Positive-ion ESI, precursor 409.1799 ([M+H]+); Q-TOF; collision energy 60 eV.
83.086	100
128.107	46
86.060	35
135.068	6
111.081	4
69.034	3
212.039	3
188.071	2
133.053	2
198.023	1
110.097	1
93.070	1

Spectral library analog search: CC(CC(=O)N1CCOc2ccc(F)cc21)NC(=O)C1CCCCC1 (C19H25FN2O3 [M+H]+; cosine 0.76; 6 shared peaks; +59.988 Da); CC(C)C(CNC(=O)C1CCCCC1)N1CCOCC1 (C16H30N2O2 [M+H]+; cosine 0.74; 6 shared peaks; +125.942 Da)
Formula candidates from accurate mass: C20H28N2O5S (+1.8 ppm), C12H23F2N10O2P (+3.7 ppm), C18H28N6OS2 (-9.7 ppm); 137 CHNOPSFCl formulas within 10 ppm
Molecular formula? C20H28N2O5S
Inferred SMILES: CC(CC(=O)N1CCOc2ccc(S(C)(=O)=O)cc21)NC(=O)C1CCCCC1
